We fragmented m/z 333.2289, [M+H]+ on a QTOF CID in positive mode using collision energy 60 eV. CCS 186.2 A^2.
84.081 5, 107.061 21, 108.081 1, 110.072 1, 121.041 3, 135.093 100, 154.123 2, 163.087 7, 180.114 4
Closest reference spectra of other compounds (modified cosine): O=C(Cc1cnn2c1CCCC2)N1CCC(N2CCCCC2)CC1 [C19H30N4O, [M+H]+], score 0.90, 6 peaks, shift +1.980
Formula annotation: C18H28N4O2
Annotated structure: n1cc(CC(=O)NC2CCCC2N2CCC(O)C2)c2n1CCCC2
